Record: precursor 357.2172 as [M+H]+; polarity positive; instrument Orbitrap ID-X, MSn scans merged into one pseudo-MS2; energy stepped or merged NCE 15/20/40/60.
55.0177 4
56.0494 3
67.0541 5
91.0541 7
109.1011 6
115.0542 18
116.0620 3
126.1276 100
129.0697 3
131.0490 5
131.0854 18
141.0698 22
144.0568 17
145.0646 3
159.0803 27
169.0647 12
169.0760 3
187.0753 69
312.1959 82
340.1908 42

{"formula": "C21H28N2O3", "precursor_ion": "C21H29N2O3+", "neutral_losses": "H3N (ammonia) to 340.1908; CH3NO (formamide (or NH3 + CO)) to 312.1959", "rdbe": "9", "smiles": "CC1(C)CCC(NC(=O)C2CC23CCOc2ccccc23)(C(N)=O)CC1"}
